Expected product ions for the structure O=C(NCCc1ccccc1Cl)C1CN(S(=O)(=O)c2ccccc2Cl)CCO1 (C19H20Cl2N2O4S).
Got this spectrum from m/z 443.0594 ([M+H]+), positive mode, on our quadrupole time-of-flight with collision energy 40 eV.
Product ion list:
	84.046|87 <C4H6NO+>
	86.061|3 <C4H8NO+>
	96.046|3 <C5H6NO+>
	103.055|8 <C8H7+>
	111.000|6
	114.056|10 <C5H8NO2+>
	139.032|100
	156.058|26 <C8H11ClN+>
	158.967|17 <C6H4ClOS+>
	174.962|12 <C6H4ClO2S+>
	178.087|2 <C10H12NO2+>
	260.016|19
Ion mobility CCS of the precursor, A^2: 192.8
